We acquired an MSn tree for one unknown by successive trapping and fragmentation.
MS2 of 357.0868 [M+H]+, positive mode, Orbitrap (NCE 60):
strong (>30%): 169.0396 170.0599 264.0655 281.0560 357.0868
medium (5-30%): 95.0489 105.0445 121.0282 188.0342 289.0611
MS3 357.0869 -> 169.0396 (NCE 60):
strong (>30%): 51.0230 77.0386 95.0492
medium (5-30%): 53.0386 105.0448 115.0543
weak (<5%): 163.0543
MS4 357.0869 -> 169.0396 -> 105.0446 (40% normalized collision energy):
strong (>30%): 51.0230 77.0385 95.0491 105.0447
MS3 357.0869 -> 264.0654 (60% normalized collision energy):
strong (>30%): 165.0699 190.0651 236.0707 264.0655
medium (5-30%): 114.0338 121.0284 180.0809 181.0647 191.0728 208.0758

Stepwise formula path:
C21H13N2O4+ -(C11H8O3)-> C10H5N2O+
{"formula": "C21H12N2O4", "smiles": "O=c1c2ccccc2oc2nc(-c3ccco3)n(-c3ccccc3)c(=O)c12"}
